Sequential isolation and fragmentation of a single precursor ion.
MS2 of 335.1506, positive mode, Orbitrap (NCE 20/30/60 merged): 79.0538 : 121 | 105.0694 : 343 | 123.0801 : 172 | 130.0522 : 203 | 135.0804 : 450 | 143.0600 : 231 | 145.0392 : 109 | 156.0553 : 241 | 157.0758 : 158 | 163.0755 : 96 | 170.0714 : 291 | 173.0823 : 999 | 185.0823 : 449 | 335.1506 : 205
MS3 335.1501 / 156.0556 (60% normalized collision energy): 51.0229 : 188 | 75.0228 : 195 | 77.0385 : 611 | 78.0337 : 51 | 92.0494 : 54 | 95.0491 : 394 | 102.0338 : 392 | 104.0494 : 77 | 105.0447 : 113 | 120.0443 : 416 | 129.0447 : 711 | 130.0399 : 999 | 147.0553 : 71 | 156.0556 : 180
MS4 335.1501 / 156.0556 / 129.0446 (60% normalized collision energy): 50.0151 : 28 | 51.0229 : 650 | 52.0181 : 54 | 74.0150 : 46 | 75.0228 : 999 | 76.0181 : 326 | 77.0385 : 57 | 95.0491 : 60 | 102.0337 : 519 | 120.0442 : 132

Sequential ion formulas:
C19H19N4O2+, minus C10H13NO2 gives C9H6N3+, minus CHN gives C8H5N2+
Question: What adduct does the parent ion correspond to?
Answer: [M+H]+
Question: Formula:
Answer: C19H18N4O2
Question: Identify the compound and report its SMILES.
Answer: Cc1cc(C)cc(OCC(=O)NN=Cc2cnc3ccccc3n2)c1
